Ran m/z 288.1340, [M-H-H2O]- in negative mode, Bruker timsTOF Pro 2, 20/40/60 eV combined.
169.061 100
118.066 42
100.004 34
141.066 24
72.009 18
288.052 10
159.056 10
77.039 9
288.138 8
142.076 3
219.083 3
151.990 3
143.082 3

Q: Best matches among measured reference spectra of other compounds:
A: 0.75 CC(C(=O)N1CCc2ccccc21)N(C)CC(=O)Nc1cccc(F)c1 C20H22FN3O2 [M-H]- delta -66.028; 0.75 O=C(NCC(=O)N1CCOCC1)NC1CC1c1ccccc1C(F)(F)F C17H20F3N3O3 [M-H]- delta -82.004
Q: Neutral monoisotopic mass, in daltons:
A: 307.1532
Q: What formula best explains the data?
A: C15H21N3O4
Q: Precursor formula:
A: C15H18N3O3-
Q: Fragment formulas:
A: 169.061 C7H9N2O3-, 141.066 C6H9N2O2-, 118.066 C8H8N-
Q: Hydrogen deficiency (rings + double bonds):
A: 7
Q: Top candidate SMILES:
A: O=C(NCC(=O)N1CCOCC1)NC(CO)c1ccccc1
